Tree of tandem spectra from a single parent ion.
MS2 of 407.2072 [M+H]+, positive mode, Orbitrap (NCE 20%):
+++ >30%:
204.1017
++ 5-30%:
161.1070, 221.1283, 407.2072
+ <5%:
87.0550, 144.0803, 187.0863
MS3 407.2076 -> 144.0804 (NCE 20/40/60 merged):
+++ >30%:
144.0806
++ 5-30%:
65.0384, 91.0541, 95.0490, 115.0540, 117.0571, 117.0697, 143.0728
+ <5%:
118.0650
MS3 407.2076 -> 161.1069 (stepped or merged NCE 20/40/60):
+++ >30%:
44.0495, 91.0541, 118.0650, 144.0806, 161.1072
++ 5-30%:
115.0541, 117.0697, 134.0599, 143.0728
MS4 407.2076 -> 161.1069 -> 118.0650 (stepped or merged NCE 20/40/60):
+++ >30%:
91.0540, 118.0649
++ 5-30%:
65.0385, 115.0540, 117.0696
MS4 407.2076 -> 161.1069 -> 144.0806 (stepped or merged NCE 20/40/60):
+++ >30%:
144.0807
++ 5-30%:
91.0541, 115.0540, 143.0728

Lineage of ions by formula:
C23H27N4O3+ -(C13H17N3O3)-> C10H10N+
C23H27N4O3+ -(C13H14N2O3)-> C10H13N2+ -(C2H5N)-> C8H8N+
C23H27N4O3+ -(C13H14N2O3)-> C10H13N2+ -(H3N)-> C10H10N+
Question: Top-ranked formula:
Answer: C23H26N4O3
Question: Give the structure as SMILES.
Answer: CCOc1ccc(N2CC(NC(=O)NCCn3ccc4ccccc43)CC2=O)cc1
